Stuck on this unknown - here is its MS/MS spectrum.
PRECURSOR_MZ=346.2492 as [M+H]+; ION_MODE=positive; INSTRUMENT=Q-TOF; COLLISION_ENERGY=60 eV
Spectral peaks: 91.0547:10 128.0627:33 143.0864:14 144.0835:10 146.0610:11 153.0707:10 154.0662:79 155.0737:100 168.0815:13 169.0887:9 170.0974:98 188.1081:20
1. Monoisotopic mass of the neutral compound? 345.2416
2. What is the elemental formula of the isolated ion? C20H32N3O2+
3. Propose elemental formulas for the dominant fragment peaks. 188.1081 C12H14NO+, 170.0974 C12H12N+, 155.0737 C11H9N+, 154.0662 C11H8N+, 128.0627 C10H8+
4. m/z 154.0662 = C11H8N+
5. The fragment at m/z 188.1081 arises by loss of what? C8H18N2O
6. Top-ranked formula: C20H31N3O2
7. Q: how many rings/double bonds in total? 7
8. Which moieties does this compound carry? amide, methoxy, tertiary amine, aniline nitrogen, benzene ring, piperazine, pyrrolidine
9. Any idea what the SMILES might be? COCCN1CCN(C(=O)c2cc(C)ccc2N2CCCC2)CC1C
